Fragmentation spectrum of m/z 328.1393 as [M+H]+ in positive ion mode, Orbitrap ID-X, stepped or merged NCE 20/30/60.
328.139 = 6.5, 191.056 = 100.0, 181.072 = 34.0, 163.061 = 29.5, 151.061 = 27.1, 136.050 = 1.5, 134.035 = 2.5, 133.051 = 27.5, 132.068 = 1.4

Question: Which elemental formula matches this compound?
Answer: C16H17N5O3
Question: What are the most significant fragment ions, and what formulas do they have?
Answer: 191.056 C8H7N4O2+, 163.061 C7H7N4O+, 151.061 C6H7N4O+, 133.051 C6H5N4+
Question: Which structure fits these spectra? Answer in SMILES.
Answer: CCOc1ccccc1NC(=O)Cn1cnc2c(cnn2C)c1=O
